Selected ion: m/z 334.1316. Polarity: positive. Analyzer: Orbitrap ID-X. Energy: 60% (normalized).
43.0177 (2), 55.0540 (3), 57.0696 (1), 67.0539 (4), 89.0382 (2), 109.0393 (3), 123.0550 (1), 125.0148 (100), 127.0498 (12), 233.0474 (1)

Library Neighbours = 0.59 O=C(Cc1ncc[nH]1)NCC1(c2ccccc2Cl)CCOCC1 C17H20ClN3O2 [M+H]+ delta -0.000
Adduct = [M+H]+
Candidate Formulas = C17H20ClN3O2 (-0.2 ppm), C16H20N3O3P (+0.3 ppm), C12H17F2N5O4 (-1.6 ppm); 25 CHNOPSFCl formulas within 5 ppm
Formula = C17H20ClN3O2
Fragments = 125.0148 C7H6Cl+; 109.0393 C5H5N2O+; 67.0539 C5H7+
Smiles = Cc1cc(C(=O)NCc2ccccc2Cl)n(C2CCOCC2)n1
